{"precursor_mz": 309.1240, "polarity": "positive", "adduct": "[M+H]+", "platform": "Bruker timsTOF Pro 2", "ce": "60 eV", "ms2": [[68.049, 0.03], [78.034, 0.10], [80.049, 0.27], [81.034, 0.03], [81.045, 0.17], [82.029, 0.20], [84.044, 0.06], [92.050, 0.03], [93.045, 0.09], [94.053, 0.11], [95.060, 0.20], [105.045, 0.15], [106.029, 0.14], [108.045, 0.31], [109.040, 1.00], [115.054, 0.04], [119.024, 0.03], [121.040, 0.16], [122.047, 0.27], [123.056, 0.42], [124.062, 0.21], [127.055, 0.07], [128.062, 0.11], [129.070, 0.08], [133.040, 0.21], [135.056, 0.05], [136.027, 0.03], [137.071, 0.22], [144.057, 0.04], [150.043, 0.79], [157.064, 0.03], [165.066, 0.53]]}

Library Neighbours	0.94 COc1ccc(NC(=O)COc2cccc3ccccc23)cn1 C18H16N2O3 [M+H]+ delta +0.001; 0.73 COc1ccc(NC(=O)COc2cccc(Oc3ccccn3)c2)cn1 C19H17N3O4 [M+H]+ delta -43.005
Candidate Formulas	C18H16N2O3 (+2.0 ppm), C10H20N4O5S (+4.2 ppm), C10H20F4N2O2S (-4.7 ppm); 45 CHNOPSFCl formulas within 10 ppm
Formula	C18H16N2O3
Smiles	COc1ccc(NC(=O)COc2ccc3ccccc3c2)cn1
